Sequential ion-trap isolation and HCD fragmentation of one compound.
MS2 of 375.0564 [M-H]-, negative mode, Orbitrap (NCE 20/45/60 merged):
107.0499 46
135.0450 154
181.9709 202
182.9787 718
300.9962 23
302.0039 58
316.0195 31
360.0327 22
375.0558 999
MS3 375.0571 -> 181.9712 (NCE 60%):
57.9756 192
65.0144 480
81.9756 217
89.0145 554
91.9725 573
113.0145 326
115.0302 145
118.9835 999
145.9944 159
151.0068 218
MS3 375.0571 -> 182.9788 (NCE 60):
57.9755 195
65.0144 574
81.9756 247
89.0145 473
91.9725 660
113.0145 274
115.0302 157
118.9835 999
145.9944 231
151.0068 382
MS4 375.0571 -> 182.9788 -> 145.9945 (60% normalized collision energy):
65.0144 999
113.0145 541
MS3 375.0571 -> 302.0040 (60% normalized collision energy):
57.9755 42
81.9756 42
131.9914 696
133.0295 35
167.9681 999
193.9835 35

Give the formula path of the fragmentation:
C18H16ClN2O3S- -(C11H13O3)-> C7H3ClN2S-
C18H16ClN2O3S- -(C11H12O3)-> C7H4ClN2S- -(ClH2)-> C7H2N2S-
formula: C18H17ClN2O3S
class: Benzene and substituted derivatives / Methoxybenzenes
smiles: COc1ccc(CCC(=O)Nc2nc3ccc(Cl)cc3s2)cc1OC
